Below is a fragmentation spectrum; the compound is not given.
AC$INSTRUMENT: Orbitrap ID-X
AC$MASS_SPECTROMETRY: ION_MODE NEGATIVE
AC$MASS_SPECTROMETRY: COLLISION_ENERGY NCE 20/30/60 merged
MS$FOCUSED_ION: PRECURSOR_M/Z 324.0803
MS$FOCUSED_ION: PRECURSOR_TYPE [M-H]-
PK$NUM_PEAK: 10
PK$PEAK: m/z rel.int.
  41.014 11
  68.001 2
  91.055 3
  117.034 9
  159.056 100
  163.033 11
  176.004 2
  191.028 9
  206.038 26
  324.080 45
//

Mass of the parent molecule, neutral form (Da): 325.0885. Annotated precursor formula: C17H14N3O2S-. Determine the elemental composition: C17H15N3O2S. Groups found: amide, thioether, benzene ring. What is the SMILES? CSc1ccccc1-c1nnc(NC(=O)Cc2ccccc2)o1.
